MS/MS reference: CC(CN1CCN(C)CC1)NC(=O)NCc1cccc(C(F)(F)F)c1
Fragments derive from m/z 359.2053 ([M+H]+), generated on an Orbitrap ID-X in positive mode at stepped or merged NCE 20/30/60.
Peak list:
58.0649 (43)
70.0648 (16)
84.0804 (7)
98.0961 (13)
101.1071 (6)
127.0863 (9)
141.1385 (38)
158.1650 (81)
159.0415 (100)
184.1444 (42)
259.1052 (71)
359.2042 (76)
